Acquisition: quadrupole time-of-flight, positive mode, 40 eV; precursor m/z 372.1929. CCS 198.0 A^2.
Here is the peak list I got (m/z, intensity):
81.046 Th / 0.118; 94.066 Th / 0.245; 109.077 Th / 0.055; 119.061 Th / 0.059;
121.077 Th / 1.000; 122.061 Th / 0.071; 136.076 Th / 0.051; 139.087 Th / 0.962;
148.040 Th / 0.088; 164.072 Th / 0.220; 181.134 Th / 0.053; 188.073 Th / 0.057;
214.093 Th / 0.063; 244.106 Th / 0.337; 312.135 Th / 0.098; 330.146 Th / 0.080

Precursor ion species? [M+H]+
What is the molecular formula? C20H25N3O4
Give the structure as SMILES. CC(C)n1cc(C2OCCC2C(=O)Nc2ccc(OC3COC3)cc2)cn1
Compound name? (2S,3S)-N-[4-(oxetan-3-yloxy)phenyl]-2-[1-(propan-2-yl)-1H-pyrazol-4-yl]oxolane-3-carboxamide
